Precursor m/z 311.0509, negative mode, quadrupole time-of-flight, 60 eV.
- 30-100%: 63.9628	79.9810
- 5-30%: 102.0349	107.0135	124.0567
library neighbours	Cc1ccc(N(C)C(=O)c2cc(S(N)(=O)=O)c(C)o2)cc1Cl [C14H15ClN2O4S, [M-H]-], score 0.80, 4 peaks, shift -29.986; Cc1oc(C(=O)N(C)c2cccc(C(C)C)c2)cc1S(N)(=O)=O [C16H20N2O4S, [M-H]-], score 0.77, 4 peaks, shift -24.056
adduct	[M-H]-
formula	C13H13FN2O4S
precursor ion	C13H12FN2O4S-
smiles	Cc1oc(C(=O)N(C)c2ccc(F)cc2)cc1S(N)(=O)=O
